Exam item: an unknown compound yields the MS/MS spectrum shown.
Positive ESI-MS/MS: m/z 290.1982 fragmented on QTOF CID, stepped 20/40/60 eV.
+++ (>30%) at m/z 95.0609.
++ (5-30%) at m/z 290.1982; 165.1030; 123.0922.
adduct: [M+H]+
formula: C15H23N5O
smiles: Cc1nn(C)c(C)c1CCC(=O)N(C)Cc1cnn(C)c1
